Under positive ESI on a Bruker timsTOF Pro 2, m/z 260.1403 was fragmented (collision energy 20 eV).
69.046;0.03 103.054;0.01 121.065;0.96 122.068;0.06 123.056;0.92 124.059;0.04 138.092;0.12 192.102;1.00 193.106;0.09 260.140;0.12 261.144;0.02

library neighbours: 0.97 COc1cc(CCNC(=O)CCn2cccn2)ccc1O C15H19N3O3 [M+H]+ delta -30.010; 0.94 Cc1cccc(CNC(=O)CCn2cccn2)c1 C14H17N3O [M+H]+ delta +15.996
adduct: [M+H]+
candidate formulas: C7H17N9S (+1.0 ppm), C14H17N3O2 (+3.7 ppm), C11H21ClF3N (+6.0 ppm); 13 CHNOPSFCl formulas within 10 ppm
formula: C14H17N3O2
name: N-[2-(4-hydroxyphenyl)ethyl]-3-(1H-pyrazol-1-yl)propanamide
smiles: C(CNC(=O)CCn1cccn1)c1ccc(O)cc1
